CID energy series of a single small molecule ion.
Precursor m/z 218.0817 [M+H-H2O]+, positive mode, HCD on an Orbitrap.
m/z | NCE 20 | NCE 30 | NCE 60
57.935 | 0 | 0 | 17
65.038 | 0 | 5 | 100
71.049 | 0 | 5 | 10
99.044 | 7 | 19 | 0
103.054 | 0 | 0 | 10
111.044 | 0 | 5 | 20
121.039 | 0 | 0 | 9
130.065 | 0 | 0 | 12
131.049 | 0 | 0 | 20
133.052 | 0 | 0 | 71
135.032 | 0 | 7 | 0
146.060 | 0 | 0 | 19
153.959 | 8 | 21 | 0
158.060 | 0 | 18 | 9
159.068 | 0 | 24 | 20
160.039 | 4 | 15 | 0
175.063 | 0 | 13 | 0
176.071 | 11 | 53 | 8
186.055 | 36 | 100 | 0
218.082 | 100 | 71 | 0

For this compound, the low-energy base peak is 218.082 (C12H12NO3+) and the high-energy base peak is 65.038 (C5H5+).
1. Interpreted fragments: 186.055 C11H8NO2+; 176.071 C10H10NO2+; 175.063 C10H9NO2+; 160.039 C9H6NO2+; 159.068 C10H9NO+; 158.060 C10H8NO+; 146.060 C9H8NO+; 133.052 C8H7NO+
2. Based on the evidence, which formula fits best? C12H13NO4
3. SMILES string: c1cc(C2=NOC(CC(=O)OC)C2)ccc1O
4. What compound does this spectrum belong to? 3-(4-HYDROXYPHENYL)-4,5-DIHYDRO-5-ISOXAZOLE-ACETIC ACID METHYL ESTER
